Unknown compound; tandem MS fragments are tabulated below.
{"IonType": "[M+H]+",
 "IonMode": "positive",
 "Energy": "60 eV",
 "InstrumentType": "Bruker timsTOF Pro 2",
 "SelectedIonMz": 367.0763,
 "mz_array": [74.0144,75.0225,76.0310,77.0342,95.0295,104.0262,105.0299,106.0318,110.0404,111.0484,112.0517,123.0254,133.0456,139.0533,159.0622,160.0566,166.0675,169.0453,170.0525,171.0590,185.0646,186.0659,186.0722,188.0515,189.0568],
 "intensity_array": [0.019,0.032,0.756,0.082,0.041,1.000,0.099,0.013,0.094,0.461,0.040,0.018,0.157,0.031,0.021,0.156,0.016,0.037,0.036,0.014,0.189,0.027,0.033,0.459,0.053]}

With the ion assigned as [M+H]+, the free molecule has mass 367.0763 - 1.0073 = 366.0690.
Taking C16H15FN2O5S from the 161 candidates at 10 ppm (+1.2 ppm error, RDBE 10).
So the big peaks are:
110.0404 C6H5FN+, loss of C10H11NO5S
104.0262 C7H4O+, loss of C9H12FN2O4S
95.0295 C6H4F+, loss of C10H12N2O5S
76.0310 C6H4+, loss of C10H12FN2O5S
75.0225 C6H3+, loss of C10H13FN2O5S
The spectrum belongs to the C16H15FN2O5S compound COC(=O)CNC(=O)c1cccc(S(=O)(=O)Nc2ccc(F)cc2)c1.
